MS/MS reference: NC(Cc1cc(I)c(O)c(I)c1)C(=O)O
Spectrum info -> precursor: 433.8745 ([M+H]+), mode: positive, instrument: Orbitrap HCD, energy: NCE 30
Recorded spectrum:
260.9644=26
271.9329=4
289.9436=56
370.8424=3
374.8369=13
387.8686=100
416.8474=6
433.8743=3
